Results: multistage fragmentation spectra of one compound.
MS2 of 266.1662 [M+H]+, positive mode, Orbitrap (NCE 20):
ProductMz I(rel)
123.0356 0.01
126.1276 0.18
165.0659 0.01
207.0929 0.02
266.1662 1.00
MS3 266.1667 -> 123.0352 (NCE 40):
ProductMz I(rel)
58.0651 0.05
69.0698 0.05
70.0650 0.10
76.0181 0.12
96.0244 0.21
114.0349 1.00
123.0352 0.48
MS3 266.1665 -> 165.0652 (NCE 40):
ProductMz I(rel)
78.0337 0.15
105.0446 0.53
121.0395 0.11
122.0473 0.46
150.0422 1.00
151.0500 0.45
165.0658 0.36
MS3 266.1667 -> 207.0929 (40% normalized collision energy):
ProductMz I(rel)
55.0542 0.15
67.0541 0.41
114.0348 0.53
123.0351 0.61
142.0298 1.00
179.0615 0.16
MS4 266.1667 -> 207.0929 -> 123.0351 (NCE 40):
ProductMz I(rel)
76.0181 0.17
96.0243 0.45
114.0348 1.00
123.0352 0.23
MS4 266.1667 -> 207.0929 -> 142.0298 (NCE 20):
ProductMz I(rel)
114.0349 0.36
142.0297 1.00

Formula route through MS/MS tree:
C14H21FN3O+ -(C8H17NO)-> C6H4FN2+
C14H21FN3O+ -(C3H9N)-> C11H12FN2O+ -(C5H8O)-> C6H4FN2+
C14H21FN3O+ -(C3H9N)-> C11H12FN2O+ -(C2H8FN)-> C9H4NO+
Q: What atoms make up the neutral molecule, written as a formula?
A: C14H20FN3O
Q: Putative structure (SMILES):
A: CC(C)N1CCC(NC(=O)c2ccc(F)cn2)CC1
